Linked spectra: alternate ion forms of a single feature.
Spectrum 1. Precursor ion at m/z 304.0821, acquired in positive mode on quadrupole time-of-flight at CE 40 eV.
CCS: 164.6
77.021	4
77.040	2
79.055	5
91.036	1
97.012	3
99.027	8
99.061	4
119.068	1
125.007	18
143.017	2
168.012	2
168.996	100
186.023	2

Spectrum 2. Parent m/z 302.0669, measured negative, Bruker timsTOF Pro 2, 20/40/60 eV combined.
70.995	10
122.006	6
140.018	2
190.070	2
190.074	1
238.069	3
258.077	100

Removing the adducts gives 303.0748 from 304.0821 as [M+H]+; 303.0742 from 302.0669 as [M-H]-.
1. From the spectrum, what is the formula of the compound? C13H15F2NO3S
2. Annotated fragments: from the [M+H]+ precursor, 168.996 C7H5O3S+; 99.061 C6H8F+; 77.021 C3H3F2+
3. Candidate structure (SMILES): C=CCC(C)(NC(=O)c1cc(C)c(C(=O)O)s1)C(F)F
